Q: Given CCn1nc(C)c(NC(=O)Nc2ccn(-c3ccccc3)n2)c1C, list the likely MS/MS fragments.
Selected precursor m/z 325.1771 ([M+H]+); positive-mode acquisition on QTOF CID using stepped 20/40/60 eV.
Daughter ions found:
69.045 5 C3H5N2+
95.061 10 C5H7N2+
106.065 4 C7H8N+
118.065 5
121.040 4 C6H5N2O+
133.076 5
138.067 39 C6H8N3O+
140.119 14 C7H14N3+
143.061 5 C9H7N2+
160.088 90 C9H10N3+
166.098 100 C8H12N3O+
186.066 6 C10H8N3O+
325.178 49 C17H21N6O+
Ion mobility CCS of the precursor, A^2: 183.4
